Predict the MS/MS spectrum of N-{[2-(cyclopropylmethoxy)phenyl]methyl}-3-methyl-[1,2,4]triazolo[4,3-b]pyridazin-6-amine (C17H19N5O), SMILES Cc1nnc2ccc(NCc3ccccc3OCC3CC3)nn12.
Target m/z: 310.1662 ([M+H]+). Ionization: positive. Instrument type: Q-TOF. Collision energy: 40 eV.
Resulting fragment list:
91.055 : 11 = C7H7+ / 93.058 : 4 = C6H7N+ / 105.070 : 10 = C8H9+ / 107.049 : 13 = C7H7O+ / 119.049 : 6 = C8H7O+ / 121.053 : 18 = C5H5N4+ / 133.065 : 10 = C9H9O+ / 135.067 : 100 = C6H7N4+ / 146.073 : 5 / 149.070 : 9 / 150.078 : 17 = C6H8N5+ / 162.078 : 11 = C7H8N5+ / 254.104 : 4 = C13H12N5O+ / 255.111 : 4 = C13H13N5O+ / 256.119 : 4 = C13H14N5O+ / 310.167 : 4 = C17H20N5O+
CCS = 178.6
